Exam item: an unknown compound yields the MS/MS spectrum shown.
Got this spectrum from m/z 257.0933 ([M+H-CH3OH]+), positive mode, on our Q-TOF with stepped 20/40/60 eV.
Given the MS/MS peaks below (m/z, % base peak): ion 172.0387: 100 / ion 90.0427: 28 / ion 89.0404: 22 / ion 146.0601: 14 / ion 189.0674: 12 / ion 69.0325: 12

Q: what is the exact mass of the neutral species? 288.1110. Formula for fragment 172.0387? C10H6NO2+. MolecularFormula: C15H16N2O4. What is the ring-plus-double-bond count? 9. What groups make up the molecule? ester, amide, methoxy, benzene ring. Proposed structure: COC(=O)CC(C)NC(=O)c1ccc(-c2cnco2)cc1.
